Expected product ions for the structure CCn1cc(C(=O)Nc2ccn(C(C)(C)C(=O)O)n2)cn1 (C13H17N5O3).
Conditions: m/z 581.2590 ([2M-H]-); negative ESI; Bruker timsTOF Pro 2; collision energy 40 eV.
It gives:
{138.0671, 30}; {204.0889, 6}; {246.1357, 4}; {290.1256, 100}
CCS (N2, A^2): 232.6
